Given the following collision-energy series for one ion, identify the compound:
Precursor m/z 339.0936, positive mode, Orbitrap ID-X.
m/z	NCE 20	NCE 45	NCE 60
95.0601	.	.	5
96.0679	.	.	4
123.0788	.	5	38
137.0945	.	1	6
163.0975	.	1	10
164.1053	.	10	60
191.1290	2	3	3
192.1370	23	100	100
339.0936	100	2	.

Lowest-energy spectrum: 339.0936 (C14H19N4O2S2+) on top. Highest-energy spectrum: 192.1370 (C10H16N4+) on top.
ADDUCT	[M+H]+
FRAGMENTS	192.1370 C10H16N4+; 164.1053 C8H12N4+; 123.0788 C6H9N3+
FORMULA	C14H18N4O2S2
SMILES	C1CCCN1c1nc(C)c(NS(=O)(=O)c2cccs2)c(C)n1
